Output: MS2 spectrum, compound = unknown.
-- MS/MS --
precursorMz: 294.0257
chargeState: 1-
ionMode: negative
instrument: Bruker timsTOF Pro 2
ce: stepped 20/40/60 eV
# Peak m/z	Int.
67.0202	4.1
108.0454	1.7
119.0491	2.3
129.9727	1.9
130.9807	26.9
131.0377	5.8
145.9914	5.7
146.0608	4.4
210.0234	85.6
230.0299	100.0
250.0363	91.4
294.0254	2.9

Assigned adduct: [M-H]-. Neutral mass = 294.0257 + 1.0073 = 295.0330 Da.
Taking C10H11F2NO5S from the 55 candidates at 10 ppm (+1.3 ppm error, RDBE 5).
The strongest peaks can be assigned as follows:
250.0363 C9H10F2NO3S-, loss of carbon dioxide (CO2)
230.0299 C6H10F2NO4S-, loss of C4O
210.0234 C9H8NO3S-, loss of CH2F2O2
145.9914 C4H4NO3S-, loss of C6H6F2O2
130.9807 C4H3O3S-, loss of C6H7F2NO2
Portions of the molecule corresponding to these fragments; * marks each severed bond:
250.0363 *C1CN(S(=O)(=O)c2ccoc2)CCC1(F)F
230.0299 *S(=O)(=O)N1CCC(F)(F)C(C(=O)O)C1
145.9914 *N(*)S(=O)(=O)c1ccoc1
130.9807 *S(=O)(=O)c1ccoc1
Identification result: 4,4-difluoro-1-(furan-3-sulfonyl)piperidine-3-carboxylic acid (C10H11F2NO5S) with SMILES O=C(O)C1CN(S(=O)(=O)c2ccoc2)CCC1(F)F.
